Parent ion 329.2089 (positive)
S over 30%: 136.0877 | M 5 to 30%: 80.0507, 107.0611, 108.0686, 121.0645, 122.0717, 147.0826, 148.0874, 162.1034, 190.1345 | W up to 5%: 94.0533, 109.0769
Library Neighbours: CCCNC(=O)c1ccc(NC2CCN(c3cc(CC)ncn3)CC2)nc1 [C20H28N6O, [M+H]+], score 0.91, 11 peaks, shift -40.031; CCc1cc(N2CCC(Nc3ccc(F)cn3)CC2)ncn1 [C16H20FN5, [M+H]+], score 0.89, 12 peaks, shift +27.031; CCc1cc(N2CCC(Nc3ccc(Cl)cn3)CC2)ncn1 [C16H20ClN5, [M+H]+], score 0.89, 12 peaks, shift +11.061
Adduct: [M+H]+
Formula: C17H24N6O
Precursor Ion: C17H25N6O+
Fragments: 190.1345 C11H16N3+, 162.1034 C9H12N3+, 148.0874 C8H10N3+, 136.0877 C7H10N3+, 122.0717 C6H8N3+, 108.0686 C6H8N2+, 107.0611 C6H7N2+, 80.0507 C5H6N+
Smiles: CCc1cc(N2CCC(Nc3cc(C)nc(CO)n3)CC2)ncn1
Instrument: Bruker timsTOF Pro 2
Collision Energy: 60 eV
Ccs: 178.5
